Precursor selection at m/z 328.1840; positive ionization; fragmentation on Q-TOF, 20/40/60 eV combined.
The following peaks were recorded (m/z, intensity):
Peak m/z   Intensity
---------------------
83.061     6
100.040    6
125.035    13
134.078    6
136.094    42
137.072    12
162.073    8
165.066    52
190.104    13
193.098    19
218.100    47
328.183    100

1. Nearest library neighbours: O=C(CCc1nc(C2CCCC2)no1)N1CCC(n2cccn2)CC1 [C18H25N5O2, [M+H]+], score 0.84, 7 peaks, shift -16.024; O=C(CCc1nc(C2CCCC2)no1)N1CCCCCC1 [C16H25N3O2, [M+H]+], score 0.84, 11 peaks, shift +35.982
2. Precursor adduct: [M+H]+
3. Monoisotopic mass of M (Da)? 327.1758
4. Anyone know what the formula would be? C16H23F2N3O2
5. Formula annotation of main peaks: 193.098 C10H13N2O2+; 165.066 C8H9N2O2+; 136.094 C6H12F2N+
6. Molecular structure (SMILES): O=C(CCc1nc(C2CCCC2)no1)N1CCCCC1C(F)F
